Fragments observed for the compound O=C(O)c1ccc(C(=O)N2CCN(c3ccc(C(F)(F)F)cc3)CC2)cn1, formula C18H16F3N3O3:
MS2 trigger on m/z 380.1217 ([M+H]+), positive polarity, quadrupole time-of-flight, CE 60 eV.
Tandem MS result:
78.0339:56%
104.0135:19%
106.0289:30%
122.0238:25%
124.0199:27%
145.0264:33%
172.0374:100%
185.0636:39%
186.0590:34%
187.0598:17%
188.0687:63%
193.0765:20%
200.0683:53%
212.0660:26%
213.0590:36%
214.0842:26%
215.0795:42%
228.0867:22%
241.0761:16%
257.0900:42%
